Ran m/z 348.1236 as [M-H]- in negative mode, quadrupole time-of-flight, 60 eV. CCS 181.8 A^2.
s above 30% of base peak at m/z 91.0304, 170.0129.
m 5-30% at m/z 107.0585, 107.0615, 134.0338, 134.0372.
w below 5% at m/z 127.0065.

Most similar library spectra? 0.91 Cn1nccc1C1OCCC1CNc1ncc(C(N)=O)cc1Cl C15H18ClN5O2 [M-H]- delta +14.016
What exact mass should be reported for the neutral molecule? 349.1306
Based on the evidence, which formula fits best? C16H20ClN5O2
Structure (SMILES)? CCn1nccc1C1OCCC1CNc1ncc(C(N)=O)cc1Cl
